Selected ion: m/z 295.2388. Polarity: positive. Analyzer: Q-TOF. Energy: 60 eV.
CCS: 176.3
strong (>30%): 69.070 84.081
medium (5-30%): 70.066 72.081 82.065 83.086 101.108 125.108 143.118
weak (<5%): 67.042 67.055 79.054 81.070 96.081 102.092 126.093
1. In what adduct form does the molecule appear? [M+H]+
2. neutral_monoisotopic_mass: 294.2307
3. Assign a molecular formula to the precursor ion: C17H31N2O2+
4. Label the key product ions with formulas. 84.081 C5H10N+; 83.086 C6H11+; 69.070 C5H9+
5. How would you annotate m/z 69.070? C5H9+
6. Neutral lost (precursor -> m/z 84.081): C12H21NO2
7. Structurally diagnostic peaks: 70.066 = pyrrolinium (proline/pyrrolidine immonium)
8. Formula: C17H30N2O2
9. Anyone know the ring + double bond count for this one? 4
10. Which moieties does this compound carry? amide, pyrrolidine
11. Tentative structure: CC(=O)NCC1CCN(C(=O)C2CCC(C(C)C)CC2)C1
